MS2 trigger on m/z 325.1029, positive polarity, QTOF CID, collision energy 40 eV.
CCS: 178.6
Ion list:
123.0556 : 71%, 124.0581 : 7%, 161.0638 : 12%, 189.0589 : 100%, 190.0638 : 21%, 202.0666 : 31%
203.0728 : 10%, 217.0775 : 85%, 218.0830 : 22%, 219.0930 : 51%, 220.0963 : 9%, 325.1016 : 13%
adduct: [M+H]+
formula: C15H17FN2O3S
name: N-{[6-(3-fluorophenoxy)pyridin-3-yl]methyl}propane-1-sulfonamide
smiles: CCCS(=O)(=O)NCc1ccc(Oc2cccc(F)c2)nc1
